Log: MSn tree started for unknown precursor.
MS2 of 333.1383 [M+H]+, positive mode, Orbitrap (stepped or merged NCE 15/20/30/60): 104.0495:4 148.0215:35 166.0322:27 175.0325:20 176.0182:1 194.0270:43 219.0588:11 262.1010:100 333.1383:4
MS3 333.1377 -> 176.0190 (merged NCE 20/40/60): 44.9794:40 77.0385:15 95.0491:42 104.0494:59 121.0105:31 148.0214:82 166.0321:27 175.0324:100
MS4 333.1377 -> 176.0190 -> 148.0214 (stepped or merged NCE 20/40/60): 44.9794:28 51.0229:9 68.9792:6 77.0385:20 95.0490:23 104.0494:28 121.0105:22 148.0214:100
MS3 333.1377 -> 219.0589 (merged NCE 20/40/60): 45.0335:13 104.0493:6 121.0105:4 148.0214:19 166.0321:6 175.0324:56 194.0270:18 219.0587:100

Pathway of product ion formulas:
C16H21N4O2S+ -(C5H10N2O)-> C11H11N2OS+
Formula	C16H20N4O2S
Smiles	CCNC(=O)N1CCN(C(=O)c2nsc3ccc(C)cc23)CC1
